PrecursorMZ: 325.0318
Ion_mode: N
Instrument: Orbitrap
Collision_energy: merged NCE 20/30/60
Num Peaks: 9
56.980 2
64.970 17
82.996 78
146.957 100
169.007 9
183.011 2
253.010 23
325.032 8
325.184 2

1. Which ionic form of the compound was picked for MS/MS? [M-H]-
2. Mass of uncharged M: 326.0395
3. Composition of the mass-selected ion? C13H13N2O4S2-
4. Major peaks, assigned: 253.010 C10H9N2O2S2-, 169.007 C6H5N2O2S-, 146.957 C4H3O2S2-, 82.996 C4H3S-, 64.970 HO2S-
5. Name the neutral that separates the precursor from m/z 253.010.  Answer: C3H4O2
6. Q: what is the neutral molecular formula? C13H14N2O4S2
7. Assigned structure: CC(C(=O)O)N(Cc1cccnc1)S(=O)(=O)c1ccsc1
